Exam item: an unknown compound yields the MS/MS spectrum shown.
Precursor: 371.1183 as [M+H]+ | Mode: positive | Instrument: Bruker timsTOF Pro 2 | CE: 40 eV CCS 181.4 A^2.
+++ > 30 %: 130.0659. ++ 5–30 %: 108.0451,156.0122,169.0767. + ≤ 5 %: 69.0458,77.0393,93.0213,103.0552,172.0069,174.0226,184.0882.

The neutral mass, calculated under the [M+H]+ assumption, is 371.1183 - 1.0073 = 370.1110 Da.
Taking C18H18N4O3S from the 121 candidates at 10 ppm (+2.9 ppm error, RDBE 12).
Peak-by-peak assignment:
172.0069 C6H6NO3S+, loss of C12H13N3
169.0767 C11H9N2+, loss of C7H10N2O3S
156.0122 C6H6NO2S+, loss of C12H13N3O
130.0659 C9H8N+, loss of C9H11N3O3S
108.0451 C6H6NO+, loss of C12H13N3O2S
Assign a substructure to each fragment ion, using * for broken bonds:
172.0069 *S(=O)(=O)c1ccc(OC)nc1
169.0767 *c1ccccc1CC(*)n1ccnc1
130.0659 *C1Cc2ccccc2N(*)C1
108.0451 *c1ccc(OC)nc1
Formula C18H18N4O3S - structure COc1ccc(S(=O)(=O)N2CC(n3ccnc3)Cc3ccccc32)cn1.
